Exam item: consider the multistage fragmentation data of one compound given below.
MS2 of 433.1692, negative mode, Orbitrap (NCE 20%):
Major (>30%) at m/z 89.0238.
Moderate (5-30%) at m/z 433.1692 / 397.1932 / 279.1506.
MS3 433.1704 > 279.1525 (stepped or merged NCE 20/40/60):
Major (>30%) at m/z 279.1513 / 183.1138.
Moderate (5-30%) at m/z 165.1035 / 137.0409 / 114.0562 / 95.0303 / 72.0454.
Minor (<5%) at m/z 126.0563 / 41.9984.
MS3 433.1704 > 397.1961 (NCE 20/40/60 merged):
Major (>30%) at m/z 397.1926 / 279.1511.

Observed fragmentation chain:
C23H27ClFN2O3- -(ClH)-> C23H26FN2O3-
ADDUCT: [M+Cl]-
FORMULA: C23H27FN2O3
SMILES: CC(O)(CNC(=O)C1CCCN(C(=O)Cc2ccccc2)C1)c1ccc(F)cc1
